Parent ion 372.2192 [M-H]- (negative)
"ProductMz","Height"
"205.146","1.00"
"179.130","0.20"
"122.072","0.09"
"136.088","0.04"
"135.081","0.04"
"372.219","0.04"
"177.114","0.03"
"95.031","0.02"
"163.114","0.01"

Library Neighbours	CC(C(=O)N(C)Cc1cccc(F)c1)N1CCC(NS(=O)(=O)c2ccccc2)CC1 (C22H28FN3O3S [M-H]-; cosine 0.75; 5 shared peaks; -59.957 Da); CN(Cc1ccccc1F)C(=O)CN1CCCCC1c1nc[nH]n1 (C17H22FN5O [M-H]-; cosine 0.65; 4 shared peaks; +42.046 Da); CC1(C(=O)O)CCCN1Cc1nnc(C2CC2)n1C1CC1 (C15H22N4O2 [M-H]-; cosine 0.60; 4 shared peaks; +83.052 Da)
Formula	C20H28FN5O
Fragments	205.146 C11H17N4-; 179.130 C9H15N4-; 122.072 C6H8N3-
Smiles	c1(C2CCN(C(C)C(=O)N(C)Cc3cccc(F)c3)CC2)n[nH]c(CC)n1
Instrument	Bruker timsTOF Pro 2
Collision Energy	40 eV
Ccs	193.3
